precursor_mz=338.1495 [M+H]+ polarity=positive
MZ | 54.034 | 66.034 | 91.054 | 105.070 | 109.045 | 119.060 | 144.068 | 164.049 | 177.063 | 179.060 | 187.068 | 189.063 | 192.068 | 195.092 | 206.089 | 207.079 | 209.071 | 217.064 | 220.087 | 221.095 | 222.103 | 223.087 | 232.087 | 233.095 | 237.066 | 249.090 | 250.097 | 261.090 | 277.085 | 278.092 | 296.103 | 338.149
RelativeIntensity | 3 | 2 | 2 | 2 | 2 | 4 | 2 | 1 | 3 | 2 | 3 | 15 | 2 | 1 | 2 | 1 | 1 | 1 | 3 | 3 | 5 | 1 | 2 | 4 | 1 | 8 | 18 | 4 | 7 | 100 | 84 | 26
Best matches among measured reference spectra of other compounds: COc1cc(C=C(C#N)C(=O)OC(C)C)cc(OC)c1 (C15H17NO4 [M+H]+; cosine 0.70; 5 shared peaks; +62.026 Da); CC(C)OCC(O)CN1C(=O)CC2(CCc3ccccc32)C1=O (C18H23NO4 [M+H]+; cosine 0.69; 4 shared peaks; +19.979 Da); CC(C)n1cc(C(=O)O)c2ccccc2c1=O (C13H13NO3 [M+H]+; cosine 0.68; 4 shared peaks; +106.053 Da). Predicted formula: C19H19N3O3. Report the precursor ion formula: C19H20N3O3+. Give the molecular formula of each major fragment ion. 296.103 C16H14N3O3+, 278.092 C16H12N3O2+, 250.097 C15H12N3O+, 222.103 C14H12N3+. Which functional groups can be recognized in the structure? ester; phenol; aniline nitrogen; benzene ring; pyridine. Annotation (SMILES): Cc1ccc2c(Nc3ccc(O)cc3)c(C(=O)OC(C)C)cnc2n1. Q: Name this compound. PROPAN-2-YL 4-[(4-HYDROXYPHENYL)AMINO]-7-METHYL-1,8-NAPHTHYRIDINE-3-CARBOXYLATE. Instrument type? Orbitrap ID-X, MSn scans merged into one pseudo-MS2. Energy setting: stepped or merged NCE 20/30/40/60.
